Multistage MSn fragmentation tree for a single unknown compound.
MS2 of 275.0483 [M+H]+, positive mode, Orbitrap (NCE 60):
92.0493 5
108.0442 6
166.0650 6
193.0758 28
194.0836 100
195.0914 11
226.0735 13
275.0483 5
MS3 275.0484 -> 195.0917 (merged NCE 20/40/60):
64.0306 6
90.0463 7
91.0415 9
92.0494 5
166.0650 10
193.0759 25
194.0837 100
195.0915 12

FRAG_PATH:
C13H11N2O3S+ -(O3S)-> C13H11N2+
- Give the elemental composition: C13H10N2O3S
- Predicted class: Phenylbenzimidazoles
- Name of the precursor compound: Ensulizole
- Structure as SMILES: O=S(=O)(O)c1ccc2nc(-c3ccccc3)[nH]c2c1
